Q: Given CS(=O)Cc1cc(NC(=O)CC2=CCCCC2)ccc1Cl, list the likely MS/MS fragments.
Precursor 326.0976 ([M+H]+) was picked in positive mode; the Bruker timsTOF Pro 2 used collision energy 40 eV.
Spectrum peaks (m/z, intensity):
67.0549:10[C5H7+] 77.0393:5[C6H5+] 79.0547:6[C6H7+] 81.0704:2[C6H9+] 91.0547:2[C7H7+] 93.0704:10[C7H9+] 95.0860:100[C7H11+] 106.0658:4[C7H8N+] 107.0725:4[C7H9N+] 113.0156:2[C6H6Cl+] 121.0651:5[C8H9O+] 125.0153:3[C7H6Cl+] 140.0266:65[C7H7ClN+] 142.0418:7[C7H9ClN+] 168.0216:13[C8H7ClNO+] 220.0894:10[C13H15ClN+]
